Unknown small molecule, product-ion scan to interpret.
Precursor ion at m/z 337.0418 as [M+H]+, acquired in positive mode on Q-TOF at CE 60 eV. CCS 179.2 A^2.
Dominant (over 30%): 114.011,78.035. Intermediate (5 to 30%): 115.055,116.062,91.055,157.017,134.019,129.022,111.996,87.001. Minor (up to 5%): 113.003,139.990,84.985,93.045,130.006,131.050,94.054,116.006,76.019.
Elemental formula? C15H13ClN2O3S
Notes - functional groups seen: amide, benzene ring, pyridine, aryl chloride
Which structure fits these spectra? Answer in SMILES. O=C(NC1CCS(=O)(=O)c2ccccc21)c1ccncc1Cl
